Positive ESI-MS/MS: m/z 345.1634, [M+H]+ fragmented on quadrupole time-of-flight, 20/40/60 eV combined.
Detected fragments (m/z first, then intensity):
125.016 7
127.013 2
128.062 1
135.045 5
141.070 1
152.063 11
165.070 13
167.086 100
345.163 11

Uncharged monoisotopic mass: 344.1558
Major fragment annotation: 167.086 C13H11+, 165.070 C13H9+, 152.063 C12H8+, 125.016 C5H5N2S+
Which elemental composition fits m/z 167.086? C13H11+
Neutral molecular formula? C19H24N2O2S
Calculate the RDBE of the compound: 9
Predicted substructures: tertiary amine, sulfonamide, benzene ring, piperidine
Structure, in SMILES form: C1(NS(C)(=O)=O)CCN(Cc2ccc(-c3ccccc3)cc2)CC1
